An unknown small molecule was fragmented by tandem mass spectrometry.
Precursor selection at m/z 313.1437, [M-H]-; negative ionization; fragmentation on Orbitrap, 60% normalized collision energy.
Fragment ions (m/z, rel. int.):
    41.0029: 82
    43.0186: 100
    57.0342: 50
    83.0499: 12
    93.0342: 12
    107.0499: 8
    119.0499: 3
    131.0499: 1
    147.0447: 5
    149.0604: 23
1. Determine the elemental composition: C19H22O4
2. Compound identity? Platyphyllonol
3. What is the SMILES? O=C(CCc1ccc(O)cc1)CC(O)CCc1ccc(O)cc1
